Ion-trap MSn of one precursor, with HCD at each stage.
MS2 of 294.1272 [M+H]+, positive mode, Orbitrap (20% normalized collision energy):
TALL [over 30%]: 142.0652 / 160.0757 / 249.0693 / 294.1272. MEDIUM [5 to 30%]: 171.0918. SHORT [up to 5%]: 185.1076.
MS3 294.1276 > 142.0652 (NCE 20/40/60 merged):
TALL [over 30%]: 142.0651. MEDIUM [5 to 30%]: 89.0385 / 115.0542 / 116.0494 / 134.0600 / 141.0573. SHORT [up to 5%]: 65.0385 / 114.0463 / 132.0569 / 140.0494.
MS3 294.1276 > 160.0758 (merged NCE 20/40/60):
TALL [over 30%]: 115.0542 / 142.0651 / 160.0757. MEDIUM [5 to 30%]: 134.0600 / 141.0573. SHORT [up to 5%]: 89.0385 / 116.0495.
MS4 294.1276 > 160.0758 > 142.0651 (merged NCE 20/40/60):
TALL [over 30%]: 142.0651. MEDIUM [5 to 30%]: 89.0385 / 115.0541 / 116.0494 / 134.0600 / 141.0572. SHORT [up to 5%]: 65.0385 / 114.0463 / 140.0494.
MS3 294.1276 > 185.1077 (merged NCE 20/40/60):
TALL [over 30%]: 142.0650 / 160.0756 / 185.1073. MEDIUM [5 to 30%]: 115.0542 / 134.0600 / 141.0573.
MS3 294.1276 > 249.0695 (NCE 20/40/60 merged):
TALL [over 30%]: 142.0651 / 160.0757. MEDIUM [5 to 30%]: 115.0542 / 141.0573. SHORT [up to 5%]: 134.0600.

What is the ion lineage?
C14H20N3O2S+ -(C4H12N2O2S)-> C10H8N+
C14H20N3O2S+ -(C2H7NO2S)-> C12H13N2+
C14H20N3O2S+ -(C2H7N)-> C12H13N2O2S+
1. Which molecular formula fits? C14H19N3O2S
2. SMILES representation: C(CS(=O)(=O)N(C)C)NCc1cccc2cccnc12
